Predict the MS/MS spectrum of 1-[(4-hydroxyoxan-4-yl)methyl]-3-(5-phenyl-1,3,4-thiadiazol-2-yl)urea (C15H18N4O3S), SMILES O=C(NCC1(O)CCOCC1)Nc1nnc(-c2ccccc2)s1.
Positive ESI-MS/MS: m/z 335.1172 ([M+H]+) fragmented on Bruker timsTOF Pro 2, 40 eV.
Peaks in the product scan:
{"MZ": [75.002,97.065,103.042,104.050,114.092,119.061,136.022,161.018,178.044,204.023], "I": [8,9,4,10,5,4,17,16,100,70], "assignment": ["","C6H9O+","C7H5N+","C7H6N+","C6H12NO+","C7H7N2+","","C8H5N2S+","C8H8N3S+","C9H6N3OS+"]}
CCS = 179.9
